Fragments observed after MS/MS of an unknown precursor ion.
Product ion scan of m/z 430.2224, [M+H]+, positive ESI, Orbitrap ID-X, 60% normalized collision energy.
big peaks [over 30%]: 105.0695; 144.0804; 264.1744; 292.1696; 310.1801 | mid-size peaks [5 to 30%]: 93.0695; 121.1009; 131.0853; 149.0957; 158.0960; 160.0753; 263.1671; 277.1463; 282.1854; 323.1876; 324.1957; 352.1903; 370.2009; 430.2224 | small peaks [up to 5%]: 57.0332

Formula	C24H31NO6
Smiles	C=C1CC23CC4C5C6(C)CC(OC(C)=O)CC57C2C(O)C1C(OC(C)=O)C3(O)C7N4C6
Name	Guan-fu base A
